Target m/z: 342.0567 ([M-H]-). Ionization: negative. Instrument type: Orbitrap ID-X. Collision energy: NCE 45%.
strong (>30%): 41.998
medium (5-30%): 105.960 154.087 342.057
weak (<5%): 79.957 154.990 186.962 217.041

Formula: C15H18ClNO4S
Smiles: CC1(C(=O)NS(=O)(=O)Cc2cccc(Cl)c2)CC2CCC1O2
